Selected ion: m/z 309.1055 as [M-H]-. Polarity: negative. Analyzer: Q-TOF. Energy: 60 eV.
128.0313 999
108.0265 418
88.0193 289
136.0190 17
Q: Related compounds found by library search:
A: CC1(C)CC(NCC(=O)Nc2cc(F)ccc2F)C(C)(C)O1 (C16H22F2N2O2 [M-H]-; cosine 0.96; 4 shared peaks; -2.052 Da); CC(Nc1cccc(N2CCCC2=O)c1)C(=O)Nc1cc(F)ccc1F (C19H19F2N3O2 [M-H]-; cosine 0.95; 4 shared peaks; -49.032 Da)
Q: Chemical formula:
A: C15H16F2N2O3
Q: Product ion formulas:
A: 128.0313 C6H4F2N-; 88.0193 C6H2N-
Q: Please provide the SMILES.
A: CC1OC2(C)CC1(NC(=O)C(=O)Nc1cccc(F)c1F)C2
